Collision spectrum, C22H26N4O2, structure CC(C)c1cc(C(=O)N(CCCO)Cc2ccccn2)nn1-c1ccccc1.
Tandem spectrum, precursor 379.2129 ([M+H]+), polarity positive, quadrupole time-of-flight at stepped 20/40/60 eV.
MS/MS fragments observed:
379.2138 41
361.2035 29
213.1029 100
149.1077 8
143.0607 8
121.0761 6
116.0497 6
92.0497 4
